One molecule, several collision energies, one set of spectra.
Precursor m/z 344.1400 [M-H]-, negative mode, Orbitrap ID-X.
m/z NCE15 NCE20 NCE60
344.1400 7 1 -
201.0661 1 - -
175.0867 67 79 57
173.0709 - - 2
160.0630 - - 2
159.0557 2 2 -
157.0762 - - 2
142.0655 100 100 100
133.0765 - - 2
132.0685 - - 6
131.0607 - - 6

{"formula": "C21H19N3O2", "smiles": "CC(=O)N1CCc2cc(NC(=O)Nc3cccc4ccccc34)ccc21"}
